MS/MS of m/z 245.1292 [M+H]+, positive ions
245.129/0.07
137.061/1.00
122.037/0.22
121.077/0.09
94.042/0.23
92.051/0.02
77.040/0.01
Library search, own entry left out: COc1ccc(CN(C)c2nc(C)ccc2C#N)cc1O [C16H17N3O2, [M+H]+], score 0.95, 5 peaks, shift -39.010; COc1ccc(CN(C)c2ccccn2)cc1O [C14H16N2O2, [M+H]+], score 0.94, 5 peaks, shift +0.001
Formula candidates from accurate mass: C14H16N2O2 (+3.1 ppm), C12H21O3P (-3.7 ppm), C9H17ClN6 (+6.6 ppm); 12 CHNOPSFCl formulas within 10 ppm
Give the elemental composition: C14H16N2O2
Determine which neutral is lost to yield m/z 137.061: C6H8N2
Write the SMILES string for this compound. n1cc(C)ccc1NCc1ccc(OC)c(O)c1
Compound: 2-methoxy-5-{[(5-methylpyridin-2-yl)amino]methyl}phenol
MS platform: Bruker timsTOF Pro 2
CE: stepped 20/40/60 eV
Collision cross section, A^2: 156.7
